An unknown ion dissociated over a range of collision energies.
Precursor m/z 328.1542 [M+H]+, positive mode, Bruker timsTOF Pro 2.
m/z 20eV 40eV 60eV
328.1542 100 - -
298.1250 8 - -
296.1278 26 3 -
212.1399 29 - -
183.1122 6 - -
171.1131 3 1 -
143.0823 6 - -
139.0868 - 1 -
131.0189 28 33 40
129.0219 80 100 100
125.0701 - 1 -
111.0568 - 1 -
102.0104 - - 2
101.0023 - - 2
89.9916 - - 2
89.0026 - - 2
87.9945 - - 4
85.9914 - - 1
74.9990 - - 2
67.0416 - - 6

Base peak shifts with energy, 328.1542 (C14H23ClN5O2+) first, then 129.0219 (C5H6ClN2+) at the top of the ramp.
Elemental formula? C14H22ClN5O2. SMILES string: COCCN1C(=O)NC2CN(Cc3c(Cl)cnn3C)CCC21.
